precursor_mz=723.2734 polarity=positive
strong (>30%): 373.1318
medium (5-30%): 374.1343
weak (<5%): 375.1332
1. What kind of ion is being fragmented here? [2M+Na]+
2. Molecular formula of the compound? C16H22N4O3S
3. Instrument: Bruker timsTOF Pro 2
4. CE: stepped 20/40/60 eV
5. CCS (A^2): 266.8
